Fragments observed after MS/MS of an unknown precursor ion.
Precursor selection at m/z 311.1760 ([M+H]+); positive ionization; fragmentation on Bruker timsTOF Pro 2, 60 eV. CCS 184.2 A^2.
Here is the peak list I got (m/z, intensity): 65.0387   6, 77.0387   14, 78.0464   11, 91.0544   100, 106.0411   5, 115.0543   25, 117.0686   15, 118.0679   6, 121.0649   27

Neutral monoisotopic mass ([M+H]+): 311.1760 - 1.0073 = 310.1687 Da
Elemental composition C19H22N2O2 (+1.9 ppm, RDBE 10), picked from 26 formulas within 10 ppm.
Explained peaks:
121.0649 C8H9O+, loss of C11H14N2O
117.0686 C9H9+, loss of C10H14N2O2
115.0543 C9H7+, loss of C10H16N2O2
106.0411 C7H6O+, loss of C12H17N2O
91.0544 C7H7+, loss of C12H16N2O2; benzyl/tropylium
78.0464 C6H6+, loss of C13H17N2O2
77.0387 C6H5+, loss of C13H18N2O2; phenyl
65.0387 C5H5+, loss of C14H18N2O2
Top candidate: N-[(3-methoxyphenyl)methyl]-2-[(1-phenylcyclopropyl)amino]acetamide, C19H22N2O2, SMILES COc1cccc(CNC(=O)CNC2(c3ccccc3)CC2)c1
